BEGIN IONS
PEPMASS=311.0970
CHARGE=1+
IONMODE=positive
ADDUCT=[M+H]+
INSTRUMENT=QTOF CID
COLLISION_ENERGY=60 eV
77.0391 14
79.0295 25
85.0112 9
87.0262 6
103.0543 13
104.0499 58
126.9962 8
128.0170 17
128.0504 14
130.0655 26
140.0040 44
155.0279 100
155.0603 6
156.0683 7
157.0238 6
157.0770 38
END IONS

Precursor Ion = C16H15N4OS+
Fragments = 157.0770 C10H9N2+, 156.0683 C10H8N2+, 155.0603 C10H7N2+, 155.0279 C6H7N2OS+, 140.0040 C5H4N2OS+, 126.9962 C4H3N2OS+, 79.0295 C4H3N2+, 77.0391 C6H5+
Diagnostic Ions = 77.0391 = phenyl
Formula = C16H14N4OS
Groups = amide; benzene ring; thiazole; pyrimidine
Smiles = CCc1csc(NC(=O)c2cnc(-c3ccccc3)nc2)n1
